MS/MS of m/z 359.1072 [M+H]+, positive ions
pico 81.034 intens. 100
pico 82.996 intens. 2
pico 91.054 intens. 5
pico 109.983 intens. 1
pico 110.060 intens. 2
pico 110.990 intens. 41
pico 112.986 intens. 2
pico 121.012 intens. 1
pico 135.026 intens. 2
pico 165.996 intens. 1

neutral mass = 358.0987
formula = C18H18N2O4S
groups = amide, furan, thiophene
smiles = CN(Cc1ccco1)C(=O)c1ccc(C(=O)N(C)Cc2ccco2)s1
name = N2,N5-bis[(furan-2-yl)methyl]-N2,N5-dimethylthiophene-2,5-dicarboxamide
instrument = Bruker timsTOF Pro 2
collision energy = 60 eV
ccs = 187.5
